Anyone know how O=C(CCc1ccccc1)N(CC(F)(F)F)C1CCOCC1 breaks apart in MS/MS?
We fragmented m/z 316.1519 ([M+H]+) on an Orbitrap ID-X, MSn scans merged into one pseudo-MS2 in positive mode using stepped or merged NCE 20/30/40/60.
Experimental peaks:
184.0944: 31 = C7H13F3NO+
133.0645: 18 = C9H9O+
105.0696: 100 = C8H9+
103.0541: 16 = C8H7+
95.0490: 24 = C6H7O+
79.0541: 26 = C6H7+
77.0385: 34 = C6H5+
51.0230: 38 = C4H3+
